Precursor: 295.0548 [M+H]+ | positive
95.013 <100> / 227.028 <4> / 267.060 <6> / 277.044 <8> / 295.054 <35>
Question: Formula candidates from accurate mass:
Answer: C16H10N2O2S (+4.2 ppm), C10H18ClF3S2 (-5.2 ppm), C11H11ClN6S (+7.1 ppm); 67 CHNOPSFCl formulas within 10 ppm
Question: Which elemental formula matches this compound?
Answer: C16H10N2O2S
Question: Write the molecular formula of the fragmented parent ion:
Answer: C16H11N2O2S+
Question: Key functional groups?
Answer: amide; nitrile; benzene ring; furan; thiophene
Question: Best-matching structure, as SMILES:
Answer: N#Cc1cc(-c2ccccc2)sc1NC(=O)c1ccoc1
Question: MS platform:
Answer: Bruker timsTOF Pro 2
Question: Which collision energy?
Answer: 20 eV
